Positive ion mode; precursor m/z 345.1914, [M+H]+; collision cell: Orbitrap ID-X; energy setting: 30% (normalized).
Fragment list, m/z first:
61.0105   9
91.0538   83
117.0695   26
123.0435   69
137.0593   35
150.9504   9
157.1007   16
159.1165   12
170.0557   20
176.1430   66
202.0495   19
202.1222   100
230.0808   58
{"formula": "C18H24N4O3", "smiles": "O=C(NCCN1C(=O)CNC1=O)N1CCC(Cc2ccccc2)CC1", "name": "4-benzyl-N-[2-(2,5-dioxoimidazolidin-1-yl)ethyl]piperidine-1-carboxamide"}
